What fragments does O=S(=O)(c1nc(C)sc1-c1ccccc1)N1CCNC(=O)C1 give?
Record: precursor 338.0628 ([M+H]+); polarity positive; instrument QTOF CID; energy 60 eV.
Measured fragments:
  71.061 / 24 (C3H7N2+)
  77.040 / 21 (C6H5+)
  89.039 / 37
  100.064 / 92 (C4H8N2O+)
  109.012 / 41
  121.011 / 53
  133.011 / 53
  152.983 / 100
Collision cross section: 166.6
